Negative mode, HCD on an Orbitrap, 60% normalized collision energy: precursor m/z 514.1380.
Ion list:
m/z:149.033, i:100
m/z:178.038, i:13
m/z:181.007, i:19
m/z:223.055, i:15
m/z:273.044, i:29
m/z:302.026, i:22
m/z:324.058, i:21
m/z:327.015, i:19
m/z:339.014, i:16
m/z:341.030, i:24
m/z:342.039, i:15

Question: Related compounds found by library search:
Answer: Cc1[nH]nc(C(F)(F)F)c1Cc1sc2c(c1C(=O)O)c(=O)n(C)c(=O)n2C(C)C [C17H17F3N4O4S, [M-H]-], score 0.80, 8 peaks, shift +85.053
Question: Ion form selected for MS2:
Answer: [M-H]-
Question: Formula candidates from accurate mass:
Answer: C21H24F3N5O5S (+0.5 ppm), C18H29Cl2F2N7O2S (+0.8 ppm), C24H26FN5O3S2 (-1.6 ppm), C18H31ClFN5O5S2 (+2.6 ppm), C25H16F3N9O (+4.4 ppm); 222 CHNOPSFCl formulas within 5 ppm
Question: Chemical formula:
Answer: C21H24F3N5O5S
Question: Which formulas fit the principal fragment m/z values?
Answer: 223.055 C10H11N2O2S-; 149.033 C5H4F3N2-
Question: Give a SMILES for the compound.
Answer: Cc1[nH]nc(C(F)(F)F)c1Cc1sc2c(c1C(=O)N1CC(C)(O)CO1)c(=O)n(C)c(=O)n2C(C)C
